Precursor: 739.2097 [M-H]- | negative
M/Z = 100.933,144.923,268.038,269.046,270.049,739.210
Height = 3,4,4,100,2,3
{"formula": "C33H40O19", "rdbe": "14", "name": "Apigenin-7-O-(2G-rhamnosyl)gentiobioside", "smiles": "CC1OC(OC2C(Oc3cc(O)c4c(=O)cc(-c5ccc(O)cc5)oc4c3)OC(COC3OC(CO)C(O)C(O)C3O)C(O)C2O)C(O)C(O)C1O", "instrument": "Orbitrap ID-X", "collision_energy": "NCE 20/60 merged"}
